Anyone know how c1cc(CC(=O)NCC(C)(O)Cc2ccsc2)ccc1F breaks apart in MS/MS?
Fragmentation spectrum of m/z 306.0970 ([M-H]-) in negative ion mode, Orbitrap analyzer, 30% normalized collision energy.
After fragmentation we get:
208.0780 (100), 135.0248 (2), 109.0456 (16), 98.0244 (85), 97.0115 (4), 70.0294 (10), 41.9981 (9)
